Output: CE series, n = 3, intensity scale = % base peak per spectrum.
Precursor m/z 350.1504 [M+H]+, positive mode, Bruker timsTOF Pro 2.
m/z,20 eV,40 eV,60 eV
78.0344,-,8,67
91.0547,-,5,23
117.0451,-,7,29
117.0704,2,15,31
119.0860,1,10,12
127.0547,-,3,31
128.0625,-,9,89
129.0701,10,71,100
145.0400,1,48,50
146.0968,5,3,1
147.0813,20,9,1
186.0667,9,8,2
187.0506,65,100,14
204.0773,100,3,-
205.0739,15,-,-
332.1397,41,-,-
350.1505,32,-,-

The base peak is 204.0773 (C10H10N3O2+) when the collision energy is low and 129.0701 (C10H9+) when it is high.
1. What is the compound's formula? C20H19N3O3
2. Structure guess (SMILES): c1(C)onc(-c2ccccn2)c1C(=O)NC1c2ccccc2CCC1O
